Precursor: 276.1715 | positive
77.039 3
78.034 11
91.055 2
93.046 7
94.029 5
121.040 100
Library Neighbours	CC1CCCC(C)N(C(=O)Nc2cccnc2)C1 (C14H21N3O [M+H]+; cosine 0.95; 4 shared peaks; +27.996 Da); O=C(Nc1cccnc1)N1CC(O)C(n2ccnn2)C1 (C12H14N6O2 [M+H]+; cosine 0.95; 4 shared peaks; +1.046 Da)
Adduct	[M+H]+
Formula	C15H21N3O2
Smiles	O=C(Nc1cccnc1)N1CCCC1C1CCOCC1
Instrument	Bruker timsTOF Pro 2
Collision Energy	60 eV
Ccs	167.1
